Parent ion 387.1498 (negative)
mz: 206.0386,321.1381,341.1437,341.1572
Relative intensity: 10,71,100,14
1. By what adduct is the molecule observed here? [M+HCOO]-
2. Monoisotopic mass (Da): 342.1510
3. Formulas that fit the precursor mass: C19H28Cl2O (-0.4 ppm), C17H24ClFN2O2 (+1.6 ppm), C10H21ClF2N8O (+6.2 ppm), C13H28FN2O3PS (-7.7 ppm), C10H23FN6O4S (+8.9 ppm); 51 CHNOPSFCl formulas within 10 ppm
4. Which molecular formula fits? C17H24ClFN2O2
5. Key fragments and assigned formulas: 341.1437 C17H23ClFN2O2-, 321.1381 C17H22ClN2O2-
6. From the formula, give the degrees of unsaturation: 6
7. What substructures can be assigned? alcohol; urea; benzene ring; piperidine; aryl fluoride; aryl chloride
8. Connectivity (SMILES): CC(C)C(NC(=O)N1CCCC(CO)C1)c1ccc(Cl)cc1F
9. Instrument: Bruker timsTOF Pro 2
10. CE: 20 eV
11. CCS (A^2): 190.5
